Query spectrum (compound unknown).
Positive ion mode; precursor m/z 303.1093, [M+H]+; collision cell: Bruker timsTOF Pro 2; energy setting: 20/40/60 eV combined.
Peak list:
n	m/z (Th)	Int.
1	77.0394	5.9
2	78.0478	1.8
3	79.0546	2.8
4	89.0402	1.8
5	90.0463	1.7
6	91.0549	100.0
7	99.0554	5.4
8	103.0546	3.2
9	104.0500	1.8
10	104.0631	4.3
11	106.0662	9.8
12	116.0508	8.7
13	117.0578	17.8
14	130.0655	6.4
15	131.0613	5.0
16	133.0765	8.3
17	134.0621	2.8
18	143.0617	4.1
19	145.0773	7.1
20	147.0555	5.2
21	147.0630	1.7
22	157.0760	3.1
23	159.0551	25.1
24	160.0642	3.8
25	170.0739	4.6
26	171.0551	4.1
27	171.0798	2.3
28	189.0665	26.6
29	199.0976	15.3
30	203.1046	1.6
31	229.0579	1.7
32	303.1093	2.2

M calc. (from [M+H]+): 303.1093 - 1.0073 = 302.1020 Da
47 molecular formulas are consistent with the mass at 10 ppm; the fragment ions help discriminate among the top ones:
C14H14N4O4 +1.7 ppm, 99%
C15H10N8 -2.7 ppm, 98%
C12H11FN8O -6.5 ppm, 100%
C14H14F4N2O -7.3 ppm, 99%
Fragment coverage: C14H14N4O4 equals C12H11FN8O. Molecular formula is C14H14N4O4 (+1.7 ppm, RDBE 10).
How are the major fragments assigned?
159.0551 C9H7N2O+, loss of C5H8N2O3
145.0773 C9H9N2+, loss of C5H6N2O4
133.0765 C8H9N2+, loss of C6H6N2O4
91.0549 C7H7+, loss of C7H8N4O4; benzyl/tropylium
77.0394 C6H5+, loss of C8H10N4O4; phenyl
Here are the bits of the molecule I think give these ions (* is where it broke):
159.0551 *c1nc(Cc2ccccc2)no1
91.0549 *Cc1ccccc1
77.0394 *c1ccccc1
Identified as COCc1nn(Cc2nc(Cc3ccccc3)no2)c(=O)o1 (molecular formula C14H14N4O4).
